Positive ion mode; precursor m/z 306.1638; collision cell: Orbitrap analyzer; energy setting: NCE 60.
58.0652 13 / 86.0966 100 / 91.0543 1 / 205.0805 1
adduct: [M+H]+
neutral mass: 305.1562
formula: C16H23N3OS
fragments: 86.0966 C5H12N+; 58.0652 C3H8N+
smiles: CCN(CC)CC(=O)Nc1sc2c(c1C#N)CCCCC2
